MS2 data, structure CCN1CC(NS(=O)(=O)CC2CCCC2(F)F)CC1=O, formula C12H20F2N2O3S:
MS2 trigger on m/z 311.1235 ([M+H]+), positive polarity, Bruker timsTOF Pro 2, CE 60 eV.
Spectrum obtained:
68.051	5	C4H6N+
69.071	4	C5H9+
71.061	3	C3H7N2+
77.040	55
79.055	46
83.038	2	C4H5NO+
83.061	3	C4H7N2+
84.045	77	C4H6NO+
84.082	9	C5H10N+
85.041	5
86.084	6	C4H10N2+
87.093	7	C4H11N2+
99.061	20	C6H8F+
111.092	7	C6H11N2+
112.077	100	C6H10NO+
175.053	2	C6H11N2O2S+
CCS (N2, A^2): 165.1
